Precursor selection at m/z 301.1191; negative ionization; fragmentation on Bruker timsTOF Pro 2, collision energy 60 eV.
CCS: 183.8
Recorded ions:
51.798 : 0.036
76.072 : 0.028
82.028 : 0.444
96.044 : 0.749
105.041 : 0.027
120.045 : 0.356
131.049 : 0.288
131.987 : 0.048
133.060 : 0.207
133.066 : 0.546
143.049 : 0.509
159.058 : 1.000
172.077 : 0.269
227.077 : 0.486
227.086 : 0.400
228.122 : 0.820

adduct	[M-H]-
neutral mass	302.1267
precursor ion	C16H17N2O4-
fragments	172.077 C11H10NO-, 159.058 C9H7N2O-, 143.049 C10H7O-, 131.049 C9H7O-, 120.045 C7H6NO-, 96.044 C5H6NO-
formula	C16H18N2O4
rdbe	9
groups	carboxylic acid, amide, lactam, benzene ring, pyrrolidine
smiles	C(=O)(c1ccc(N2CCCC2=O)cc1)N1CCCC1C(=O)O
name	(2R)-1-[4-(2-oxopyrrolidin-1-yl)benzoyl]pyrrolidine-2-carboxylic acid
